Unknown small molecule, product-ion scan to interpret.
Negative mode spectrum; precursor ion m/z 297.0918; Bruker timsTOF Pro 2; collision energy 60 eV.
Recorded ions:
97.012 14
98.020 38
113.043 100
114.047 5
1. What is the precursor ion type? [M-H]-
2. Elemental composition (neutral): C13H18N2O4S
3. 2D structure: CC(C)(C)c1ncsc1C(=O)N1CCOC(C(=O)O)C1
